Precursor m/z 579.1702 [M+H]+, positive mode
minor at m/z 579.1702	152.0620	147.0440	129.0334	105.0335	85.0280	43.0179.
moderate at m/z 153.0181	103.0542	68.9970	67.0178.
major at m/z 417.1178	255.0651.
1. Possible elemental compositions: C24H34Cl2F2N6S2 (-0.4 ppm), C27H30O14 (-1.1 ppm), C24H36ClN2O8PS (+1.9 ppm), C19H38Cl2F2N2O9S (-2.4 ppm), C26H28ClF5N2O5 (+3.9 ppm); 396 CHNOPSFCl formulas within 5 ppm
2. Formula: C27H30O14
3. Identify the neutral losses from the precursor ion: C6H10O5 (an anhydrohexose) to 417.1178
4. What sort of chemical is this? Phenylpropanoids and polyketides > Flavonoids
5. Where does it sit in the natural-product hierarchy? Shikimates and Phenylpropanoids; Flavonoids
6. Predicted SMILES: O=c1cc(-c2ccccc2)oc2cc(OC3OC(COC4OC(CO)C(O)C(O)C4O)C(O)C(O)C3O)cc(O)c12
7. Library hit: Chrysin 7-O-beta-gentiobioside
8. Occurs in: Spartium junceum
9. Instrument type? Orbitrap ID-X, MSn scans merged into one pseudo-MS2
10. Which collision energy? stepped or merged NCE 15/20/40/60
